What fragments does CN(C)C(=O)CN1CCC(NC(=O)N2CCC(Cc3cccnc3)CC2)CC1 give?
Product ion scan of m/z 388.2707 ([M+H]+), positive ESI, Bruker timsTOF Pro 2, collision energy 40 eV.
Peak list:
strong (>30%): 139.0875 212.1403
medium (5-30%): 203.1190
weak (<5%): 96.0814 177.1398 272.1762
CCS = 192.6
